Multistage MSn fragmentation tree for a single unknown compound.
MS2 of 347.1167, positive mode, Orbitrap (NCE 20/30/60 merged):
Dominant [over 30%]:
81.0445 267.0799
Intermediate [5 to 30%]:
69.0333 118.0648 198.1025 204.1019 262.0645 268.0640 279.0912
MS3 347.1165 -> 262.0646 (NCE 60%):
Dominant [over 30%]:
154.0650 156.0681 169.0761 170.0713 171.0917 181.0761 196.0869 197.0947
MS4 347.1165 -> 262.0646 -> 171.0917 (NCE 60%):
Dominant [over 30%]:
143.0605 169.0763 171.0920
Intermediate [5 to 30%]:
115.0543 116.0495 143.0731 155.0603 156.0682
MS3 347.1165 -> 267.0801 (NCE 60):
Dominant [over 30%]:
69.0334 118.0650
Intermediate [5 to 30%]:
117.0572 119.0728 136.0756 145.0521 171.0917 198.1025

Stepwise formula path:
C16H19N4O3S+ -(C4H7NO)-> C12H12N3O2S+
C16H19N4O3S+ -(C4H4N2)-> C12H15N2O3S+
- What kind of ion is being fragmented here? [M+H]+
- Formula: C16H18N4O3S
- Predicted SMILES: O=C(C1CC1)N1CCc2ccc(S(=O)(=O)NCc3ccn[nH]3)cc21
